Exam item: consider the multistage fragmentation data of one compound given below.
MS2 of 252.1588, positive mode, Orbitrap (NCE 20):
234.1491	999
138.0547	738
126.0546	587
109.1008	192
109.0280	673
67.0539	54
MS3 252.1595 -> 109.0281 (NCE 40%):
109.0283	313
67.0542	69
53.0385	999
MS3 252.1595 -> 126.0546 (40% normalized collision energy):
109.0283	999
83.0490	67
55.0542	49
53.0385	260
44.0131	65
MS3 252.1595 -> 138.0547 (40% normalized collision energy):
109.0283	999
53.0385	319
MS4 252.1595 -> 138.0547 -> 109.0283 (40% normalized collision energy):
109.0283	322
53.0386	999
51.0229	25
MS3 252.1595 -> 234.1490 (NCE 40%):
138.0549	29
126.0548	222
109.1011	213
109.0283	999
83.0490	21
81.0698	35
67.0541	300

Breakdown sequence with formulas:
C14H22NO3+ -(C8H17NO)-> C6H5O2+
C14H22NO3+ -(C8H14O)-> C6H8NO2+
C14H22NO3+ -(C7H14O)-> C7H8NO2+ -(CH3N)-> C6H5O2+
C14H22NO3+ -(H2O)-> C14H20NO2+
Adduct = [M+H]+
Formula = C14H21NO3
Smiles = Cc1ccc(C(=O)NCC2(O)CCCCCC2)o1
